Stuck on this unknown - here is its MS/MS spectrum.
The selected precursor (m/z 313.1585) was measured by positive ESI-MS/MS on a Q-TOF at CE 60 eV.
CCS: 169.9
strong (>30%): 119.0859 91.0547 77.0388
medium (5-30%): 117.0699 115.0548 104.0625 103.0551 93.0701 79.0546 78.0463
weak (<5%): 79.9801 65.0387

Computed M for [M+H]+: 313.1585 - 1.0073 = 312.1512
Accurate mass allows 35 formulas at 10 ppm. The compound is C15H24N2O3S (+1.5 ppm, 5 rings plus double bonds).
Here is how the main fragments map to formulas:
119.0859 C9H11+, loss of C6H14N2O3S
117.0699 C9H9+, loss of C6H16N2O3S
104.0625 C8H8+, loss of C7H17N2O3S
103.0551 C8H7+, loss of C7H18N2O3S
77.0388 C6H5+, loss of C9H20N2O3S; phenyl
Everything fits CCNC(=O)CN(CC)S(=O)(=O)c1c(C)cc(C)cc1C, a C15H24N2O3S molecule.
